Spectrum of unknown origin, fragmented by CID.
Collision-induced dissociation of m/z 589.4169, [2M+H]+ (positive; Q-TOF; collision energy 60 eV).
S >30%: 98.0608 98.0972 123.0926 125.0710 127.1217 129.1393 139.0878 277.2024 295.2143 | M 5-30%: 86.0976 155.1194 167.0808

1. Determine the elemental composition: C15H26N4O2
2. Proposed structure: O=C(COc1c(C)nn(C)c1C)N1CCN(C)CC1CC
